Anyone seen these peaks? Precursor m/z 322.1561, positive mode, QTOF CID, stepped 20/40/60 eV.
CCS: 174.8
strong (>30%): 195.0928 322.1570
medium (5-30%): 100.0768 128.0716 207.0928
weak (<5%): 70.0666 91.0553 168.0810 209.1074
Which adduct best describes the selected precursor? [M+H]+
Which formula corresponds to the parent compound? C19H19N3O2
Proposed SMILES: O=C(O)C1CCCN1Cc1c(-c2ccccc2)nc2ccccn12
